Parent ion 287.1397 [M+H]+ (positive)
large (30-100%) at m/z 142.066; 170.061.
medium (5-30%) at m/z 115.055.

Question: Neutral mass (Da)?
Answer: 286.1317
Question: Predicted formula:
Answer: C16H18N2O3
Question: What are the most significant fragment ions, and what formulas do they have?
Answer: 170.061 C11H8NO+, 142.066 C10H8N+
Question: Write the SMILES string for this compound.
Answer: CCCN(CC(=O)O)C(=O)c1cccc2ccc(C)nc12
Question: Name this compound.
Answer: 2-[1-(2-methylquinolin-8-yl)-N-propylformamido]acetic acid
Question: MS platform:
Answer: Bruker timsTOF Pro 2
Question: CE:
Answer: 40 eV
Question: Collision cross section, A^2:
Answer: 161.6
